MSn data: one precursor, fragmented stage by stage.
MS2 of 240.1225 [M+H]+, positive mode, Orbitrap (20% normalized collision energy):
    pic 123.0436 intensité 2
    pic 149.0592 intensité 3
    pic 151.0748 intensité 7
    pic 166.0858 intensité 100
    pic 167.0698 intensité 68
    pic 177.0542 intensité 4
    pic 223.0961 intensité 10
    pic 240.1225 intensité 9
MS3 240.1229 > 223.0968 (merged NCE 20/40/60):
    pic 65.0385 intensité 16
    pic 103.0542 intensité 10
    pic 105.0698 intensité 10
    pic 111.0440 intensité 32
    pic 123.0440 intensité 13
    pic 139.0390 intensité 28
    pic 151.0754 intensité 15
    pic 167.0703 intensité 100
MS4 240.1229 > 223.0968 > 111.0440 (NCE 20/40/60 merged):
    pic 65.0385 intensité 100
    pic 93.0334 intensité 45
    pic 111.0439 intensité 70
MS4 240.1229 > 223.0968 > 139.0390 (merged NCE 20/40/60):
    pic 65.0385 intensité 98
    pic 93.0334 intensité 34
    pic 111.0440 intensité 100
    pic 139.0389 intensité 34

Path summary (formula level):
C12H18NO4+ -(H3N)-> C12H15O4+ -(C6H8O2)-> C6H7O2+
1. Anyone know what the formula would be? C12H17NO4
2. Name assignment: Methyldopate
3. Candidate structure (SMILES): CCOC(=O)C(C)(N)Cc1ccc(O)c(O)c1
